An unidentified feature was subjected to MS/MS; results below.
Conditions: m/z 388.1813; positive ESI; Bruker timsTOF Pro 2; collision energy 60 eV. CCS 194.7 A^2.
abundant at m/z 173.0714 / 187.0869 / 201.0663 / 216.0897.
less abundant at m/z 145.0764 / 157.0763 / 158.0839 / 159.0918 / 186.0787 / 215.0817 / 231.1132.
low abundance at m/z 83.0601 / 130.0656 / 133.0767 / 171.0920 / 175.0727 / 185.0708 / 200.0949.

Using [M+H]+, the arithmetic 388.1813 - 1.0073 gives 387.1740 Da for M.
Formula: C19H25N5O2S, +2.9 ppm, RDBE 10 (one of 80 candidates at 10 ppm).
Key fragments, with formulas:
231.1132 C13H15N2O2+, loss of C6H11N3S
215.0817 C12H11N2O2+, loss of C7H15N3S
187.0869 C11H11N2O+, loss of C8H15N3OS
185.0708 C11H9N2O+, loss of C8H17N3OS
Spectrum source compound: COc1cc(OC)cc(C(Nc2nc(CC(C)C)ns2)c2nccn2C)c1, C19H25N5O2S.
